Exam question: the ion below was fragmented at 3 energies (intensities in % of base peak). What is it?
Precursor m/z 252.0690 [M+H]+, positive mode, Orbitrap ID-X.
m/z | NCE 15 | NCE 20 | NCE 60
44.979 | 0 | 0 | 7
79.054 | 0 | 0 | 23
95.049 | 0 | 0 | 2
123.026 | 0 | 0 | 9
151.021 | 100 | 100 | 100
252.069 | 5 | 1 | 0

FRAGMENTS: 151.021 C8H7OS+
FORMULA: C12H13NO3S
SMILES: O=C(NC1(C(=O)O)CC1)c1cc2c(s1)CCC2
